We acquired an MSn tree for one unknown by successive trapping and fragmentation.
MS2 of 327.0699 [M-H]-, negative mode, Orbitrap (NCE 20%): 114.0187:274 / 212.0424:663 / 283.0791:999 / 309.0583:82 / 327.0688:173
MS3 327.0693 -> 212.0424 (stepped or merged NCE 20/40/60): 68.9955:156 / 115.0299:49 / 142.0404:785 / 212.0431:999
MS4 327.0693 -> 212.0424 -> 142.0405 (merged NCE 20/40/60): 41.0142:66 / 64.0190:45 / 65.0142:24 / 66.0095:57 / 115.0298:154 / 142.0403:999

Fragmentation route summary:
C13H10F3N4O3- -(C4H5NO3)-> C9H5F3N3- -(CHF3)-> C8H4N3-
Formula	C13H11F3N4O3
Smiles	NC(=O)CC(Nc1nc(C(F)(F)F)nc2ccccc12)C(=O)O
